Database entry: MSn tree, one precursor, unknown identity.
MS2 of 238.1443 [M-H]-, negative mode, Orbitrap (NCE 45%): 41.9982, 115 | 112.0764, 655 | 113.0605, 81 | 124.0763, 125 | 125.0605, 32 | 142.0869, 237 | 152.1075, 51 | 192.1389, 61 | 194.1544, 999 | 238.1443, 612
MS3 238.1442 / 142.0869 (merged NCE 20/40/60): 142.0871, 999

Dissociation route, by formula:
C13H20NO3-, minus C6H8O gives C7H12NO2-
Question: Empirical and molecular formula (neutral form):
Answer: C13H21NO3
Question: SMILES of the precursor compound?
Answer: O=C(O)C1CCC(NC(=O)C2CCCC2)CC1
